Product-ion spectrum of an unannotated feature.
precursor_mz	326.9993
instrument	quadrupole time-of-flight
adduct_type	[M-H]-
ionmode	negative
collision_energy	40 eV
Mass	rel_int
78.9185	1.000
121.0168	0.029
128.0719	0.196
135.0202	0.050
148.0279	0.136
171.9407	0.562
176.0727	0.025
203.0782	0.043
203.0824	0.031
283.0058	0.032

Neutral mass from [M-H]-: 326.9993 + 1.0073 = 328.0066 Da.
Elemental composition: C12H13BrN2O4, +2.2 ppm, RDBE 7.
Major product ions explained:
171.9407 C5H3BrNO-, loss of C7H9NO3
148.0279 C7H4N2O2-, loss of C5H8BrO2
135.0202 C6H3N2O2-, loss of C6H9BrO2
128.0719 C6H10NO2-, loss of C6H2BrNO2
78.9185 Br-, loss of C12H12N2O4; bromide
Fragment-to-structure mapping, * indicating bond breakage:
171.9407 *c1c[nH]c(=O)c(Br)c1
128.0719 *N1CCC(C)(C(=O)O)C1
The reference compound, CC1(C(=O)O)CCN(C(=O)c2c[nH]c(=O)c(Br)c2)C1, has the formula C12H13BrN2O4.
